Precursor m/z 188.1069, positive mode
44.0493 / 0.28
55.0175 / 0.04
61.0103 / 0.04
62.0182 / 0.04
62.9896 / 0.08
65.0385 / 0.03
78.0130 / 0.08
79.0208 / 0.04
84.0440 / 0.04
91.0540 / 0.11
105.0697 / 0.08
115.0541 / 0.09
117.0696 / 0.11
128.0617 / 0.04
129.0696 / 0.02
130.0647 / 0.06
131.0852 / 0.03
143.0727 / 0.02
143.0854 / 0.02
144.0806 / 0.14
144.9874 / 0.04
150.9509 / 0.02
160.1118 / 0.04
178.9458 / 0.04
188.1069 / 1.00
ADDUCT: [M+H-H2O]+
FORMULA: C12H15NO2
SMILES: C1(c2ccccc2)CNCC(C(=O)O)C1
INSTRUMENT: Orbitrap ID-X, MSn scans merged into one pseudo-MS2
COLLISION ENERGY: merged NCE 20/40/45/60
